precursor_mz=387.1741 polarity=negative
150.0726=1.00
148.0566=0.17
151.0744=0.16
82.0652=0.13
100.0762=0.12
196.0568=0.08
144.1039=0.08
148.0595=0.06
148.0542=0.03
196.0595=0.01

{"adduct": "[M+HCOO]-", "formula": "C17H24F2N2O3", "precursor_ion": "C18H25F2N2O5-", "smiles": "CC(O)CC1COCCN1C(=O)NCC(C)c1ccc(F)cc1F", "instrument": "Bruker timsTOF Pro 2", "collision_energy": "40 eV", "ccs": "185.7"}
